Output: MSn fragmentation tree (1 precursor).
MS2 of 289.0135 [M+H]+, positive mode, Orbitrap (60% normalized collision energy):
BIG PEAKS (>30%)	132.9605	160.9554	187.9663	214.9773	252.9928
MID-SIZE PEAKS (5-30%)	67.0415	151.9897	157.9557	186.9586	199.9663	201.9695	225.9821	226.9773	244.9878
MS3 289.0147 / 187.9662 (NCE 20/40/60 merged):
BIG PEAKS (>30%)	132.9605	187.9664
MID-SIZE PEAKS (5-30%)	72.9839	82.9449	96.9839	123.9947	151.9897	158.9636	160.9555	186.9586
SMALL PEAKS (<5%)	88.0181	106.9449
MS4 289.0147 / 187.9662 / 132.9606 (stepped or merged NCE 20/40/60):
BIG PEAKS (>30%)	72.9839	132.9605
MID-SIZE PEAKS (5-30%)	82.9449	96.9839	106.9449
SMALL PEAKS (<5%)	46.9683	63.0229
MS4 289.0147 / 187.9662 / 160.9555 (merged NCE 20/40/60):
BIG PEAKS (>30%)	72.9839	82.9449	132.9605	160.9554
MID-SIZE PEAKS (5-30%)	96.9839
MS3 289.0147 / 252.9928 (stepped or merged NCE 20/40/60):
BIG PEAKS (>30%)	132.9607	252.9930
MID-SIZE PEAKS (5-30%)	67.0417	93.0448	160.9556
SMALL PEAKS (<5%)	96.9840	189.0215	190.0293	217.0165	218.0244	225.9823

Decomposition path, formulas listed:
C11H11Cl2N2O3+, minus C4H7NO2 gives C7H4Cl2NO+, minus C2HNO gives C5H3Cl2+
C11H11Cl2N2O3+, minus C4H7NO2 gives C7H4Cl2NO+, minus CHN gives C6H3Cl2O+
C11H11Cl2N2O3+, minus H4O2 gives C11H7Cl2N2O+
Formula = C11H10Cl2N2O3
Smiles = OC1CN(c2nc3cc(Cl)cc(Cl)c3o2)CC1O
